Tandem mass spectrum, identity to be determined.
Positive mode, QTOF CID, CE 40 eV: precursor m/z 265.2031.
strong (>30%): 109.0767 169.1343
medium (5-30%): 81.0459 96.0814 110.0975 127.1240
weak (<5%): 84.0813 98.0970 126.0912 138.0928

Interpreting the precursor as [M+H]+ gives M = 265.2031 - 1.0073, i.e. 264.1958 Da.
Candidates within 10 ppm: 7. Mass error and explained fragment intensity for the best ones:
C11H25FN4O2 -1.3 ppm, 6%
C14H24N4O +3.1 ppm, 100%
C12H29N2O2P -3.2 ppm, 6%
C7H21FN10 +8.9 ppm, 44%
A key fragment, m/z 138.0928, matches C8H12NO+ derived from C14H24N4O and has no counterpart in C7H21FN10.
The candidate C14H24N4O wins on explained fragment intensity; error +3.1 ppm, RDBE 5.
Peak-by-peak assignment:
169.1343 C9H17N2O+, loss of C5H8N2
127.1240 C7H15N2+, loss of C7H10N2O
110.0975 C7H12N+, loss of C7H13N3O
109.0767 C6H9N2+, loss of C8H16N2O
98.0970 C6H12N+, loss of C8H13N3O
96.0814 C6H10N+, loss of C8H15N3O
81.0459 C4H5N2+, loss of C10H20N2O
Fragment-to-structure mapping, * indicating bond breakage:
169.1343 *CN1CCCC(CNC(C)=O)C1
127.1240 *CN1CCCC(CN*)C1
110.0975 *CC1CCCN(C*)C1
109.0767 *Cc1nccn1CC
What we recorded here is N-({1-[(1-ethyl-1H-imidazol-2-yl)methyl]piperidin-3-yl}methyl)acetamide, with formula C14H24N4O and SMILES CCn1ccnc1CN1CCCC(CNC(C)=O)C1.
